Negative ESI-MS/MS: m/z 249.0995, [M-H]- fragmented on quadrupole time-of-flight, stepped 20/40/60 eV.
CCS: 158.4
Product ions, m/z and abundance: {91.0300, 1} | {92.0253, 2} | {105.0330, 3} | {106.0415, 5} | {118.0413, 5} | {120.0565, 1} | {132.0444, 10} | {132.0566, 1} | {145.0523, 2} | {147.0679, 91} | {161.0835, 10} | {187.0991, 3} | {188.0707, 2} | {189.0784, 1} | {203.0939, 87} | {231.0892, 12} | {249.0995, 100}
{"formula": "C11H14N4O3", "smiles": "Cc1cc2c(NCC(C)(O)C(=O)O)nccn2n1", "name": "2-hydroxy-2-methyl-3-({2-methylpyrazolo[1,5-a]pyrazin-4-yl}amino)propanoic acid"}
